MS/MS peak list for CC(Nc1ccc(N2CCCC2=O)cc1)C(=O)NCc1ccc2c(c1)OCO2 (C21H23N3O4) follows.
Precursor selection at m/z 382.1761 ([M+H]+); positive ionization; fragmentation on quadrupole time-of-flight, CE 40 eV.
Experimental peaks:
203.118:59 176.095:10 135.045:100 121.077:3 77.039:3
